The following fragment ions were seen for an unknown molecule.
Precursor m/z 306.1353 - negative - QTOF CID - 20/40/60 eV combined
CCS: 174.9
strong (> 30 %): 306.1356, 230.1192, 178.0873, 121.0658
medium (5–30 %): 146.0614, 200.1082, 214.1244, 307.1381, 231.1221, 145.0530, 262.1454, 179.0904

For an [M-H]- ion, the uncharged species has mass 306.1353 + 1.0073 = 307.1426 Da.
10 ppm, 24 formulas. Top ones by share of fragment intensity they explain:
C16H21NO5 +2.0 ppm, 93%
C17H17N5O -2.4 ppm, 87%
C14H18FN5O2 -6.1 ppm, 89%
C9H18FN7O4 +7.0 ppm, 87%
Of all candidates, C16H21NO5 explains the product ions best (+2.0 ppm, RDBE 7).
The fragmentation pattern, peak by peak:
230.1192 C14H16NO2-, loss of C2H4O3
200.1082 C13H14NO-, loss of C3H6O4
178.0873 C10H12NO2-, loss of C6H8O3
146.0614 C9H8NO-, loss of C7H12O4
121.0658 C8H9O-, loss of C8H11NO4
Pieces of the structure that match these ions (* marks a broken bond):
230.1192 *Cc1cccc(C(=O)N(C*)C2CCOCC2)c1
178.0873 *CN(*)C(=O)c1cccc(COC)c1
121.0658 *c1cccc(COC)c1
Which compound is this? 2-{1-[3-(methoxymethyl)phenyl]-N-(oxan-4-yl)formamido}acetic acid, C16H21NO5, SMILES COCc1cccc(C(=O)N(CC(=O)O)C2CCOCC2)c1.
